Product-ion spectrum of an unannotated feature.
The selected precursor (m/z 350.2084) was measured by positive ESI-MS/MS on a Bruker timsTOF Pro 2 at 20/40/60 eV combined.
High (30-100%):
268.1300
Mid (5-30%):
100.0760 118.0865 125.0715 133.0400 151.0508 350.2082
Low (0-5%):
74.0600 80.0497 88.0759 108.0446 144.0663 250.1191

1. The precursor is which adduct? [M+H]+
2. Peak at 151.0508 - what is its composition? C7H7N2O2+
3. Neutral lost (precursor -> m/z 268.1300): C6H10
4. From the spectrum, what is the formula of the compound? C18H27N3O4
5. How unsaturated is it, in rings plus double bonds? 7
6. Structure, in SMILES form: O=C(NCc1ccnc(OC2CCCCC2)c1)N1CCOC(CO)C1
